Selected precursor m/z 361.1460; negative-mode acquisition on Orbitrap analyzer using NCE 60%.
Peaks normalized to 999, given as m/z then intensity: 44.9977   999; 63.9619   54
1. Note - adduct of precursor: [M]-
2. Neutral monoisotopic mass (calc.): 361.1460
3. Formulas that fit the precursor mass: C13H30Cl2N3O2P (+0.5 ppm), C19H16FN7 (+0.9 ppm), C18H23N3O3S (-1.6 ppm), C18H20F5NO (-2.9 ppm), C9H22F2N7O4P (+4.3 ppm); 39 CHNOPSFCl formulas within 5 ppm
4. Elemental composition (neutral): C18H23N3O3S
